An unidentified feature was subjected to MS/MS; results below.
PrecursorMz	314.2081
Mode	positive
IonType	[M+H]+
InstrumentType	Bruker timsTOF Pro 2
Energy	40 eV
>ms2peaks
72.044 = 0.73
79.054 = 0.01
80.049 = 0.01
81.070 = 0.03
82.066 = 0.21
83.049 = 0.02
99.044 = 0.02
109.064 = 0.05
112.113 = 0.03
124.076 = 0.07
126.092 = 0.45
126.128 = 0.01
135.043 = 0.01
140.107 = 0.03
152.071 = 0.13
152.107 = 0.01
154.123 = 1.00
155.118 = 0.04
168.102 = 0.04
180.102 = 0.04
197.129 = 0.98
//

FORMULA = C15H27N3O4
GROUPS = amide; urea; piperidine
SMILES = CN(C)C(=O)CC1CCN(C(=O)NCC2COCCO2)CC1
